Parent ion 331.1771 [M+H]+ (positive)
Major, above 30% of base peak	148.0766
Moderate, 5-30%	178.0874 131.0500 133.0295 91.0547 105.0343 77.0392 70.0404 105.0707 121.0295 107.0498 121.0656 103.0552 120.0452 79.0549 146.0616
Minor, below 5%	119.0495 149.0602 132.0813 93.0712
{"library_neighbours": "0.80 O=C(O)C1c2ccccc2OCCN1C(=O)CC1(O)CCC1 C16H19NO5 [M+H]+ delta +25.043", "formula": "C17H22N4O3", "diagnostic_ions": "91.0547 = benzyl/tropylium; 77.0392 = phenyl", "groups": "carboxylic acid; tertiary amine; benzene ring", "smiles": "CC(C)Cn1ncnc1CN1CCOc2ccccc2C1C(=O)O", "name": "4-{[1-(2-methylpropyl)-1H-1,2,4-triazol-5-yl]methyl}-2,3,4,5-tetrahydro-1,4-benzoxazepine-5-carboxylic acid", "instrument": "Bruker timsTOF Pro 2", "collision_energy": "60 eV", "ccs": "175.7"}
